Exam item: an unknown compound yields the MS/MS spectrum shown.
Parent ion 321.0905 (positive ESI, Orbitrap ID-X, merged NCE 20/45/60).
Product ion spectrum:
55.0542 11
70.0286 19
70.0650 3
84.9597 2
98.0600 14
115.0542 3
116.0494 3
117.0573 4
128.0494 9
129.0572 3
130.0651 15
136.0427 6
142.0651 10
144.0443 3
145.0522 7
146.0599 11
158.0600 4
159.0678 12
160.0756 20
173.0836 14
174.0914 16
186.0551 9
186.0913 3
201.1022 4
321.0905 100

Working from [M+H]+: M = 321.0905 - 1.0073 = 320.0832 Da.
A 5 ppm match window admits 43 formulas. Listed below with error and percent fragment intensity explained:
C13H10F2N6O2 -0.3 ppm, 97%
C15H16N2O4S +0.5 ppm, 99%
C14H14FN4O2P -1.9 ppm, 96%
C9H17N6O3PS +3.7 ppm, 99%
C10H11F3N6O3 -3.9 ppm, 99%
NOTE: C15H16N2O4S and C10H11F3N6O3 tie on coverage -> reporting C15H16N2O4S (+0.5 ppm, RDBE 9)
Identify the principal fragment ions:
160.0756 C10H10NO+, loss of C5H7NO3S
159.0678 C10H9NO+, loss of C5H8NO3S
130.0651 C9H8N+, loss of C6H9NO4S
98.0600 C5H8NO+, loss of C10H9NO3S
70.0286 C3H4NO+, loss of C12H13NO3S
Bond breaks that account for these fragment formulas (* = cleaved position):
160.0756 *c1cc(OC)nc2ccccc12
159.0678 *c1cc(OC)nc2ccccc12
130.0651 *c1cc(*)c2ccccc2n1
The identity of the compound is COc1cc(C(=O)N2CCS(=O)(=O)CC2)c2ccccc2n1, formula C15H16N2O4S.
